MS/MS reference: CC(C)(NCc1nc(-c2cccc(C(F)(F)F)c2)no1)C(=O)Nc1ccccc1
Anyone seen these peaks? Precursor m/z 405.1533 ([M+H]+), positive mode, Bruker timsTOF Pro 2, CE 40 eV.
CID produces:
70.066 : 100 [C4H8N+], 98.061 : 6 [C5H8NO+], 106.066 : 11, 122.060 : 4 [C7H8NO+], 134.097 : 20 [C9H12N+], 162.092 : 2 [C10H12NO+], 186.053 : 6, 187.049 : 9 [C8H6F3N2+], 215.043 : 3 [C9H6F3N2O+], 227.079 : 14, 284.101 : 45 [C13H13F3N3O+]
Collision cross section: 196.2
